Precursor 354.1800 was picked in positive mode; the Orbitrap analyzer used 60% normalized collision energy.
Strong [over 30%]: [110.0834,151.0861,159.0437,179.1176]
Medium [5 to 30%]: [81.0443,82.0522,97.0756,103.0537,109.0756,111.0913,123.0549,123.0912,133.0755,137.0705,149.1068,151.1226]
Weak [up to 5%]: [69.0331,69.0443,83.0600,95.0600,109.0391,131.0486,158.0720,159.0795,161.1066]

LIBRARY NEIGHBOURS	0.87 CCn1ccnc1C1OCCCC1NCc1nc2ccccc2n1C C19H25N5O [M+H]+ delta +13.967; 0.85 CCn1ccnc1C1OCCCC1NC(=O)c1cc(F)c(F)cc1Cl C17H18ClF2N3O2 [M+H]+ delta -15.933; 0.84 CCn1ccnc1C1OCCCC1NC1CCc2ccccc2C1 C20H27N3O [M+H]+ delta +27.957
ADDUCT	[M+H]+
NEUTRAL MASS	353.1739
FORMULA	C20H23N3O3
SMILES	CCn1ccnc1C1OCCCC1NC(=O)c1oc2ccccc2c1C
